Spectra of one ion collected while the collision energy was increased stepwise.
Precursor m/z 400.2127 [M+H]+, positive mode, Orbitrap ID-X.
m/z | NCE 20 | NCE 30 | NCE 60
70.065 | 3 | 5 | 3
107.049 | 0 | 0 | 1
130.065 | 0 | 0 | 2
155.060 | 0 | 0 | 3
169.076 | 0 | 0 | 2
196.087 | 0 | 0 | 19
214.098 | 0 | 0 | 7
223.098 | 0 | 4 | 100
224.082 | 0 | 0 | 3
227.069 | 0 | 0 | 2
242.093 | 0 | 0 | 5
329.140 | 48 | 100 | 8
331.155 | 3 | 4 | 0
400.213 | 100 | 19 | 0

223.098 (C13H11N4+) becomes the base peak at high energy, while 400.213 (C24H26N5O+) holds that role at low energy.
1. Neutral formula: C24H25N5O
2. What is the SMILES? Cc1ccc(-n2ncc3c(=O)n(-c4ccc(CN5CCCC5)cc4)c(C)nc32)cc1
